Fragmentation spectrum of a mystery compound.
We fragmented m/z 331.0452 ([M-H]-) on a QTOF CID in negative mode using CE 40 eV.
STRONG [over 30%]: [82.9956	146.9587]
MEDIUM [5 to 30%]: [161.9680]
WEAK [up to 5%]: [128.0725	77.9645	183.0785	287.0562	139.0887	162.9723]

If [M-H]- is correct, the neutral compound is 331.0452 + 1.0073 = 332.0525 Da.
Q: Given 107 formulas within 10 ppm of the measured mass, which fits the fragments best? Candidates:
C10H13FN6O2S2 -0.2 ppm, 100%
C9H15ClF2N4O3S +1.0 ppm, 100%
C8H15F2N4O4PS +1.5 ppm, 100%
C12H16N2O5S2 +7.3 ppm, 100%
Result: C12H16N2O5S2 (+7.3 ppm, RDBE 6). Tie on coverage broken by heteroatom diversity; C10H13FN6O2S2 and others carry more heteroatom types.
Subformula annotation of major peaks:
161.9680 C4H4NO2S2-, loss of C8H11NO3
146.9587 C4H3O2S2-, loss of C8H12N2O3
128.0725 C6H10NO2-, loss of C6H5NO3S2
82.9956 C4H3S-, loss of C8H12N2O5S
Fragment-to-structure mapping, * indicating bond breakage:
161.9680 *NS(=O)(=O)c1cccs1
146.9587 *S(=O)(=O)c1cccs1
128.0725 *N1CCC(C(=O)O)CC1
82.9956 *c1cccs1
Our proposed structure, O=C(O)C1CCN(C(=O)CNS(=O)(=O)c2cccs2)CC1, matches the formula C12H16N2O5S2.
